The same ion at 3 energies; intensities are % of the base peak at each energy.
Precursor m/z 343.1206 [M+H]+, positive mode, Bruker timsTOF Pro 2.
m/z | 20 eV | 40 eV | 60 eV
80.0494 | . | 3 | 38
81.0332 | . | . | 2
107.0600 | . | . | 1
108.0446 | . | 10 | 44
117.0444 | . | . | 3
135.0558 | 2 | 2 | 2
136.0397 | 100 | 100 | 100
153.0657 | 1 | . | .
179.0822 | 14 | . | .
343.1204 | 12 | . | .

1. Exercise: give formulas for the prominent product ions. 136.0397 C7H6NO2+; 108.0446 C6H6NO+; 80.0494 C5H6N+
2. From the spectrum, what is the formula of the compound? C17H15FN4O3
3. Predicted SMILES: c1ccc(-c2noc(C(C)NC(=O)c3ccc(C)[nH]c3=O)n2)cc1F
